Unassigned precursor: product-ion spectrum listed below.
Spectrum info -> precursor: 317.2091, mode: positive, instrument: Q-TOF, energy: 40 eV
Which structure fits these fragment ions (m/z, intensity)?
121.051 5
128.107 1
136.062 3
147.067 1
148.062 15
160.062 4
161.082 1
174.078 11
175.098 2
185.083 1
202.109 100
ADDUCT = [M+H]+
FORMULA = C16H24N6O
SMILES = c1cn2cnnc2c(N2CCCC2CN2CC(C)OC(C)C2)n1
